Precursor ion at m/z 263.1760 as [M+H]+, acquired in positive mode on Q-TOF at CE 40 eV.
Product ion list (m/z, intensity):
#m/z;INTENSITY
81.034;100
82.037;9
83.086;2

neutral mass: 262.1681
formula: C15H22N2O2
rdbe: 6
smiles: O=C(NC1CC1)N(Cc1ccoc1)C1CCCCC1
